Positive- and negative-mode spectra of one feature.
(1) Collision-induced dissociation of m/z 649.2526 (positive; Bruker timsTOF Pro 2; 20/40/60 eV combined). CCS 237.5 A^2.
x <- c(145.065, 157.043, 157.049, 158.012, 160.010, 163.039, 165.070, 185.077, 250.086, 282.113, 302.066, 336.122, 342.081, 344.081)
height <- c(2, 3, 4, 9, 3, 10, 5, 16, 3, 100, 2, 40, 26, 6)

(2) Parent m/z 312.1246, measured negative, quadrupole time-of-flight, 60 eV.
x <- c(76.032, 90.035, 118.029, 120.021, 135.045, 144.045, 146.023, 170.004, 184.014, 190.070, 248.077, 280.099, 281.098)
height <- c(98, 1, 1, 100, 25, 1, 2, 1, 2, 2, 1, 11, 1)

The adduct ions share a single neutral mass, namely 313.1317 from 649.2526 as [2M+Na]+; 313.1319 from 312.1246 as [M-H]-.
{"formula": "C18H19NO4", "fragments": "from the [M-H]- precursor, 280.099 C17H14NO3-; 135.045 C8H7O2-; 120.021 C7H4O2-; 76.032 C6H4-", "smiles": "COC(=O)c1cccc(C(=O)Nc2cccc(C(C)OC)c2)c1"}
